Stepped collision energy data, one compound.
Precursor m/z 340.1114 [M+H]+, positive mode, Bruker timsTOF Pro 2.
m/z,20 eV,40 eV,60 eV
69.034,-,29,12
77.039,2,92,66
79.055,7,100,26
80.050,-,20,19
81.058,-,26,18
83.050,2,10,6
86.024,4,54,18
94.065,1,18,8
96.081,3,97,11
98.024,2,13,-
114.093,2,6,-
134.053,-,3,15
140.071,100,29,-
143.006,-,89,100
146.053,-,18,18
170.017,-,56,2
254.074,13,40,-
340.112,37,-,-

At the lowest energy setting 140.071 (C7H10NO2+) is the base peak; at the highest, 143.006 (C7H5ClF+) is.
Fragments	254.074 C13H14ClFNO+; 170.017 C8H6ClFN+; 146.053 C10H7F+; 143.006 C7H5ClF+; 140.071 C7H10NO2+; 134.053 C9H7F+; 98.024 C4H4NO2+; 96.081 C6H10N+
Formula	C17H19ClFNO3
Smiles	C1(c2ccc(Cl)c(F)c2)OCCC1C(=O)N1CC(O)(C2CC2)C1
Name	1-[(2R,3R)-2-(4-chloro-3-fluorophenyl)oxolane-3-carbonyl]-3-cyclopropylazetidin-3-ol
